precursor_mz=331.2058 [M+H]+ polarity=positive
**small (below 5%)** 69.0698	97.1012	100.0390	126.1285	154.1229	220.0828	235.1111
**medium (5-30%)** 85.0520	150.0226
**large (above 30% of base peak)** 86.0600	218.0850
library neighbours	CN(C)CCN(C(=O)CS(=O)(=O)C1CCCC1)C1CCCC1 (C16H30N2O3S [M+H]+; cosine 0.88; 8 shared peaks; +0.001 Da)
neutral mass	330.1977
formula	C16H30N2O3S
fragments	218.0850 C9H16NO3S+; 150.0226 C4H8NO3S+; 86.0600 C4H8NO+; 85.0520 C4H7NO+
groups	amide; sulfone; secondary amine
smiles	O=C(CS(=O)(=O)C1CCCC1)NCCNC1CCCCCC1
name	N-[2-(cycloheptylamino)ethyl]-2-(cyclopentanesulfonyl)acetamide
instrument	Bruker timsTOF Pro 2
collision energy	40 eV
ccs	179.2
